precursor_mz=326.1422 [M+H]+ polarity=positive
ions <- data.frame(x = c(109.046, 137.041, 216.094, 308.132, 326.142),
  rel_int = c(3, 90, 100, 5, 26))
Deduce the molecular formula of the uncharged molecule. C17H16FN5O. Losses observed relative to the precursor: H2O (water) to 308.132. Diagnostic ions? 109.046 = fluorobenzyl. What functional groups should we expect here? amide, benzene ring, pyrazole, aryl fluoride. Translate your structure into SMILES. Cc1cc(F)cc(C(=O)Nc2cc(C)nn2-c2ccc(C)nn2)c1. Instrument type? Bruker timsTOF Pro 2. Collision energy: 20 eV. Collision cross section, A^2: 179.7.
